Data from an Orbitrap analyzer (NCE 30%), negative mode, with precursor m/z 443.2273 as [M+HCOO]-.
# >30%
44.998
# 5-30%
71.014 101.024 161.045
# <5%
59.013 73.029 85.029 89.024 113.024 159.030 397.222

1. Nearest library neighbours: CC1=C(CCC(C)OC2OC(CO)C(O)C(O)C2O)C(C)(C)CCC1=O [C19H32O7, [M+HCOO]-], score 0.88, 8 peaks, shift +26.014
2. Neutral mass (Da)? 398.2305
3. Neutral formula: C21H34O7
4. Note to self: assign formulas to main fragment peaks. 161.045 C6H9O5-; 101.024 C4H5O3-; 44.998 CHO2-
5. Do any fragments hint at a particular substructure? 113.024 = hexuronic-acid or hexose ring fragment; 59.013 = acetate or sugar cross-ring ion
6. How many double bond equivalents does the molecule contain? 5
7. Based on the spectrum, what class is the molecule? Lipids and lipid-like molecules > Prenol lipids > Terpene glycosides
8. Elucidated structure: CC1=CC2C(CC1OC1OC(CO)C(O)C(O)C1O)C(C)CC(=O)C2C(C)C
